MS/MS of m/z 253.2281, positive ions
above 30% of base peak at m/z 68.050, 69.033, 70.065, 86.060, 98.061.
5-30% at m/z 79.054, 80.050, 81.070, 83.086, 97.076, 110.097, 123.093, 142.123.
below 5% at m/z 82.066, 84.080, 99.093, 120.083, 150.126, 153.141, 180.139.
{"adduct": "[M+H]+", "candidate_formulas": "C15H28N2O (+2.6 ppm), C8H25FN8 (+8.7 ppm)", "formula": "C15H28N2O", "fragments": "142.123 C8H16NO+; 110.097 C7H12N+; 98.061 C5H8NO+; 86.060 C4H8NO+; 83.086 C6H11+; 70.065 C4H8N+; 69.033 C4H5O+; 68.050 C4H6N+", "diagnostic_ions": "70.065 = pyrrolinium (proline/pyrrolidine immonium)", "groups": "amide; tertiary amine; pyrrolidine", "smiles": "CC(C)CNC(=O)C1CCN(C2CCCCC2)C1", "instrument": "Bruker timsTOF Pro 2", "collision_energy": "60 eV", "ccs": "166.7"}
